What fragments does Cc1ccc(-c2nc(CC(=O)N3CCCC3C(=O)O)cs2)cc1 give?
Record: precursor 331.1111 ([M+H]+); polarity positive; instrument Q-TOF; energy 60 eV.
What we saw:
118.066 (1.00), 188.054 (0.41) "C11H10NS+", 70.996 (0.18), 70.066 (0.10) "C4H8N+", 91.055 (0.07) "C7H7+", 161.043 (0.05), 128.062 (0.05), 117.071 (0.03), 216.048 (0.02) "C12H10NOS+", 173.030 (0.02) "C10H7NS+"
Collision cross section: 177.3
